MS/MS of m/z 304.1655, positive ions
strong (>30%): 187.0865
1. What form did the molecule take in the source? [M+H]+
2. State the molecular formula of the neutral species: C16H21N3O3
3. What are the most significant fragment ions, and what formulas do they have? 187.0865 C11H11N2O+
4. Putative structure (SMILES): COC(=O)CCCNC(=O)c1ccc(N2CCC(C)=N2)cc1
5. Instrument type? Orbitrap ID-X
6. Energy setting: NCE 20%
